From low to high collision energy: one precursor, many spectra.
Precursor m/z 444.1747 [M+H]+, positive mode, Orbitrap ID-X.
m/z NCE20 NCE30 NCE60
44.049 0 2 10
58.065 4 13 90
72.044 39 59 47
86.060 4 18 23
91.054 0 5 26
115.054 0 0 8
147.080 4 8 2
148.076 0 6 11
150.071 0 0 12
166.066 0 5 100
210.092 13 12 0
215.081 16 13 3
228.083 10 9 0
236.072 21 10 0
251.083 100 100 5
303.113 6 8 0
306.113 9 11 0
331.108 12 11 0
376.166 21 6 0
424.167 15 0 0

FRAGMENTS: 424.167 C23H23FN3O4+, 376.166 C22H22N3O3+, 331.108 C20H15N2O3+, 228.083 C11H12F2NO2+, 215.081 C12H11N2O2+, 210.092 C11H13FNO2+, 148.076 C9H10NO+, 91.054 C7H7+
FORMULA: C23H23F2N3O4
SMILES: COc1cccc(C2(c3noc(C(F)(F)c4ccccc4OCC(=O)N(C)C)n3)CC2)c1
